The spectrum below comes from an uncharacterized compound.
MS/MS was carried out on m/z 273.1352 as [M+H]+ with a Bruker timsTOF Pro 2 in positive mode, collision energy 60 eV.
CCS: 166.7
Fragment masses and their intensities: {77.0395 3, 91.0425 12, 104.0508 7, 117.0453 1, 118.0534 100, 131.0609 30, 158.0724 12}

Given [M+H]+, one obtains M = 273.1352 - 1.0073 = 272.1279 Da.
Filtering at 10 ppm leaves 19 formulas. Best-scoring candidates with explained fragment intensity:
C14H16N4O2 +2.2 ppm, 100%
C12H21N2O3P -3.9 ppm, 81%
C9H17ClN8 +5.3 ppm, 74%
Going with C14H16N4O2 here - most fragments fit it, +2.2 ppm off, RDBE 9.
Key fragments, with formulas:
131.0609 C8H7N2+, loss of C6H10N2O2
118.0534 C7H6N2+, loss of C7H11N2O2
Correct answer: COC(C)(C)c1nc(Cn2cnc3ccccc32)no1 with formula C14H16N4O2
Isomeric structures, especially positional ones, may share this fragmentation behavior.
